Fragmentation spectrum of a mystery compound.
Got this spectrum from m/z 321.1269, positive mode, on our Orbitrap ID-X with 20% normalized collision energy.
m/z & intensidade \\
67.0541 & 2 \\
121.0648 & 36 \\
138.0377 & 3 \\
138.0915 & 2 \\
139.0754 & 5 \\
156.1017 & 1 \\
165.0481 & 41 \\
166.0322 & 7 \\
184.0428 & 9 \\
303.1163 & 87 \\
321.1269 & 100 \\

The [M+H]+ assignment implies a neutral mass of 321.1269 - 1.0073 = 320.1196 Da.
Only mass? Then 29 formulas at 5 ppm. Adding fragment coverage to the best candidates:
C16H20N2O3S +0.5 ppm, 99%
C9H20N8OS2 -1.6 ppm, 91%
C15H22ClFO4 +1.7 ppm, 89%
Of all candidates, C16H20N2O3S explains the product ions best (+0.5 ppm, RDBE 8).
Fragment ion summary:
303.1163 C16H19N2O2S+, loss of water (H2O)
166.0322 C8H8NOS+, loss of C8H13NO2
165.0481 C8H9N2S+, loss of C8H12O3
139.0754 C8H11O2+, loss of C8H10N2OS
121.0648 C8H9O+, loss of C8H12N2O2S
Best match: O=C(Cc1csc(C2CC2)n1)NC1C2CCC(C2)C1C(=O)O [C16H20N2O3S]
The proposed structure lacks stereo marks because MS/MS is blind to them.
